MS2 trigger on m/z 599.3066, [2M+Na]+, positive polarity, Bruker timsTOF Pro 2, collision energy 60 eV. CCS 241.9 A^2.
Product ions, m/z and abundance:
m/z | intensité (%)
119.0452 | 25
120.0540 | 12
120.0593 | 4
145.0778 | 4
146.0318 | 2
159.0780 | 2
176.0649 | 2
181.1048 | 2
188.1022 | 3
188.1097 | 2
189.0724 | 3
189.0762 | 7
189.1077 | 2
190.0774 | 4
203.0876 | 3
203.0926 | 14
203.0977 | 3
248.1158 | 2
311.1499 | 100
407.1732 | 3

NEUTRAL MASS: 288.1586
FORMULA: C15H20N4O2
RDBE: 8
SMILES: Cc1ccccc1OC(C)CNC(=O)Nc1ccn(C)n1
